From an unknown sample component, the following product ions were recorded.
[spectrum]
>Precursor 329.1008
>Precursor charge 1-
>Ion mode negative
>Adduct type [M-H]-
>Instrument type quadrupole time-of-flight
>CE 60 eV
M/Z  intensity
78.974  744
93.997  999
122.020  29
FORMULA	C14H22N2O3S2
SMILES	CS(=O)(=O)NCCNC(=O)C1(c2cccs2)CCCCC1
